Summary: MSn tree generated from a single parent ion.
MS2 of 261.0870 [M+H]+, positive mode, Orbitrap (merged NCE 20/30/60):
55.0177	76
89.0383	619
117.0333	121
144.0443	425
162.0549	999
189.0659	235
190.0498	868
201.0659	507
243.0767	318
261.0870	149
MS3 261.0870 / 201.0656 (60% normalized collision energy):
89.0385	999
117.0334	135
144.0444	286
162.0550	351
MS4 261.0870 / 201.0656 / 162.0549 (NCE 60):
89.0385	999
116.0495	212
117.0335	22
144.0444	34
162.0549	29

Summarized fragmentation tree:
C13H13N2O4+, minus C2H4O2 gives C11H9N2O2+, minus C2HN gives C9H8NO2+
{"formula": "C13H12N2O4", "smiles": "O=C(O)CCNC(=O)c1cc2ccccc2c(=O)[nH]1"}
